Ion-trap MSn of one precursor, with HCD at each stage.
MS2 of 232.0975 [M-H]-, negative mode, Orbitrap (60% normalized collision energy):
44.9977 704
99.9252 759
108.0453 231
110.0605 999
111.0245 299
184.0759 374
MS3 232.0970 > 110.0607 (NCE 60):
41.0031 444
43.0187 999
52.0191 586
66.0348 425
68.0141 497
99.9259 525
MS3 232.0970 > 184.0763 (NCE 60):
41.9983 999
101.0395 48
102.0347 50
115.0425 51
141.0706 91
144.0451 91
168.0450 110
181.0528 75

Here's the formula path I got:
C13H14NO3- -(C7H6O2)-> C6H8NO-
C13H14NO3- -(CH4O2)-> C12H10NO-
formula: C13H15NO3
smiles: O=C(O)C1CCCCN1C(=O)c1ccccc1
